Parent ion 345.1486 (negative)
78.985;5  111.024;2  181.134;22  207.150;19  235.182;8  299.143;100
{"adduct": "[M+HCOO]-", "formula": "C14H24N2O3S", "fragments": "299.143 C14H23N2O3S-; 235.182 C14H23N2O-; 207.150 C12H19N2O-; 181.134 C10H17N2O-; 78.985 CH3O2S-", "smiles": "O=C(CN1CCS(=O)(=O)CC1)NCC1(C2CC2)CCC1", "instrument": "Bruker timsTOF Pro 2", "collision_energy": "stepped 20/40/60 eV", "ccs": "181.1"}
